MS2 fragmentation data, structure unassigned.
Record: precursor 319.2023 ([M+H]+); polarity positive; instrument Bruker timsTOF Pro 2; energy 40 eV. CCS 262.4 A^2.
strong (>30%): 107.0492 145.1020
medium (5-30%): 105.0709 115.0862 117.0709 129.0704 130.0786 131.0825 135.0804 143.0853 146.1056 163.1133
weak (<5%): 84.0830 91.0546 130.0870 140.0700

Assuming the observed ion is [M+H]+, M is 319.2023 - 1.0073 = 318.1950 Da.
The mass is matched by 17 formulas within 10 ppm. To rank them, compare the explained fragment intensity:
C18H26N2O3 +2.1 ppm, 99%
C16H23FN6 -5.7 ppm, 88%
C13H24F2N6O -9.2 ppm, 52%
No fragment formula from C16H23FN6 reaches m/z 140.0700, yet C18H26N2O3 explains it as C7H10NO2+.
Top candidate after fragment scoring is C18H26N2O3 at +2.1 ppm with RDBE 7.
Here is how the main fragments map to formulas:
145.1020 C11H13+, loss of C7H14N2O3
143.0853 C11H11+, loss of C7H16N2O3
130.0786 C10H10+, loss of C8H17N2O3
129.0704 C10H9+, loss of C8H18N2O3
117.0709 C9H9+, loss of C9H18N2O3
115.0862 C5H11N2O+, loss of C13H16O2
105.0709 C8H9+, loss of C10H18N2O3
The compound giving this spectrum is (2S)-3-hydroxy-2-(2-methylpropanamido)-N-[(1r,3r)-3-(2-methylphenyl)cyclobutyl]propanamide, C18H26N2O3, SMILES Cc1ccccc1C1CC(NC(=O)C(CO)NC(=O)C(C)C)C1.
